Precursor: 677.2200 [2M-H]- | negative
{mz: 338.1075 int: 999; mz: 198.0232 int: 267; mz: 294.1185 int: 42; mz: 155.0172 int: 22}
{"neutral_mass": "339.1140", "formula": "C16H21NO5S", "fragments": "338.1075 C16H20NO5S-, 198.0232 C8H8NO3S-", "smiles": "CC1(NC(=O)c2ccc(S(C)(=O)=O)cc2)CCCCC1C(=O)O", "instrument": "Bruker timsTOF Pro 2", "collision_energy": "60 eV", "ccs": "246.6"}
